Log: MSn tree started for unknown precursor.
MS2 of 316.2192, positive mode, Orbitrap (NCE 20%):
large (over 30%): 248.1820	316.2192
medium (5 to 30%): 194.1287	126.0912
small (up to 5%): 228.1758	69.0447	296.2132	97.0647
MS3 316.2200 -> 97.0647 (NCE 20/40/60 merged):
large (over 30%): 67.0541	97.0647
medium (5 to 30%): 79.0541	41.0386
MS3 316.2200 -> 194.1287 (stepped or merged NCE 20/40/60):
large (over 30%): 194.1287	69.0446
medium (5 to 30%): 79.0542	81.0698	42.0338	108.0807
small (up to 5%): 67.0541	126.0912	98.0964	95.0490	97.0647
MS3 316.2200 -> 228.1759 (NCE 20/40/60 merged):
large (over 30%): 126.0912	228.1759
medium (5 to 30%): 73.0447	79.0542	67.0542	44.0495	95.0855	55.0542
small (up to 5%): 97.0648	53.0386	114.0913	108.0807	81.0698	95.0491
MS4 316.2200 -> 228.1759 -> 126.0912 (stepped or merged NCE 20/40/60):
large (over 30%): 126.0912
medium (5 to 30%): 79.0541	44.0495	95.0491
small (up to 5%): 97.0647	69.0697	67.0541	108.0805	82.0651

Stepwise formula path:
C16H28F2N3O+ -(C10H19F2N3)-> C6H9O+
C16H28F2N3O+ -(C6H12F2)-> C10H16N3O+
C16H28F2N3O+ -(C3H5FN2)-> C13H23FNO+ -(C6H11F)-> C7H12NO+
Q: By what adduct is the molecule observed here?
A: [M+H]+
Q: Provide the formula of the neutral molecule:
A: C16H27F2N3O
Q: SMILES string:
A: c1cncn1CC1CC(O)C(NCC(C)(C)C(F)(F)CC)C1
